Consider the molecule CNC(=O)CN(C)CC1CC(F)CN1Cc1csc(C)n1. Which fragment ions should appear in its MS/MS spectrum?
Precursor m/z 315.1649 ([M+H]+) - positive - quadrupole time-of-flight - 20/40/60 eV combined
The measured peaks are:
m/z         intensidade
=======================
70.9950     20
112.0220    74
193.0790    2
213.0860    100
215.0827    7
315.1653    26
